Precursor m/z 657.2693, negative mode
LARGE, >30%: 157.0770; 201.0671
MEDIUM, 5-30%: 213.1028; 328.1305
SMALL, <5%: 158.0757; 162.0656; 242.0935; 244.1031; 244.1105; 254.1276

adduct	[2M-H]-
formula	C17H19N3O4
precursor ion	C34H37N6O8-
smiles	Cc1nn(-c2ccccc2)cc1C(=O)N1CCOC(CC(=O)O)C1
instrument	Bruker timsTOF Pro 2
collision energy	60 eV
ccs	242.7
